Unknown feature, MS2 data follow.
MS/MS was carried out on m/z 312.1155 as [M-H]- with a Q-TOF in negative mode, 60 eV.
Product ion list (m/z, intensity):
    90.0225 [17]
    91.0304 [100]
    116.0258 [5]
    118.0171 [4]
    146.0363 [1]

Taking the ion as [M-H]-, the neutral mass is 312.1155 + 1.0073 = 313.1228 Da.
Mass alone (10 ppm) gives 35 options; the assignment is C17H16FN3O2, error +0.4 ppm, RDBE 11.
Fragment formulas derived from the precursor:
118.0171 C6H2N2O-, loss of C11H13FNO
116.0258 C6H2N3-, loss of C11H13FO2
91.0304 C5H3N2-, loss of C12H12FNO2
90.0225 C5H2N2-, loss of C12H13FNO2
Explained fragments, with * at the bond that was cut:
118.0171 *C(=O)c1c[nH]c(C#N)c1
91.0304 *c1c[nH]c(C#N)c1
90.0225 *c1c[nH]c(C#N)c1
In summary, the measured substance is N#Cc1cc(C(=O)NCC2CCOC2c2ccc(F)cc2)c[nH]1, of composition C17H16FN3O2.
